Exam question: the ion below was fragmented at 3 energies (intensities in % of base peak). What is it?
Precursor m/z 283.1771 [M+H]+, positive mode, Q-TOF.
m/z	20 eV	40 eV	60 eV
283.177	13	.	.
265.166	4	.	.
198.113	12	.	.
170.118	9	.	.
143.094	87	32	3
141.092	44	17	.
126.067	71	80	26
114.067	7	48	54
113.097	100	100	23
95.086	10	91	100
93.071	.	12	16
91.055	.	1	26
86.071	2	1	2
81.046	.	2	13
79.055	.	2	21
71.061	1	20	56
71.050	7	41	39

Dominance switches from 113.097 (C7H13O+) to 95.086 (C7H11+) across the collision energy range.
1. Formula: C13H22N4O3
2. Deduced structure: CCC1OCCCC1C(=O)NCc1nc(N(C)C)no1
